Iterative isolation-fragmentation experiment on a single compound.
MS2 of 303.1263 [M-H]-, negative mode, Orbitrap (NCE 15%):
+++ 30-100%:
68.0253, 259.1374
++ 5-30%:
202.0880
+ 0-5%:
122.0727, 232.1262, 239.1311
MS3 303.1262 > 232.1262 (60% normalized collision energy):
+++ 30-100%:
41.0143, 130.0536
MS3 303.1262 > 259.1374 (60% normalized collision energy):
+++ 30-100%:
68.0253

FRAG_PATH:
C15H16FN4O2- -(CO2)-> C14H16FN4-
FORMULA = C15H17FN4O2
SMILES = c1(C(C(=O)O)N2CCCC(n3cncn3)C2)ccccc1F
